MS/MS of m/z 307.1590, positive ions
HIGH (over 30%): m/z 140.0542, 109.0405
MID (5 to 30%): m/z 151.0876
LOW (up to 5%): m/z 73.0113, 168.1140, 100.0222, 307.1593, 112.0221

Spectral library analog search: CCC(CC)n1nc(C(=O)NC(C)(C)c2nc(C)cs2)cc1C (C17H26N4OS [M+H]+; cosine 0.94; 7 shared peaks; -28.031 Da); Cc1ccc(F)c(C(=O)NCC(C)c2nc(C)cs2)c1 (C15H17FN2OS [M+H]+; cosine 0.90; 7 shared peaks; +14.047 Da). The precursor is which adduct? [M+H]+. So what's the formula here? C15H22N4OS. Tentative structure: Cc1cnc(C(C)(C)NC(=O)c2cnn(C(C)C)c2C)s1. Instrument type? Bruker timsTOF Pro 2. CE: stepped 20/40/60 eV. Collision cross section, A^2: 177.2.
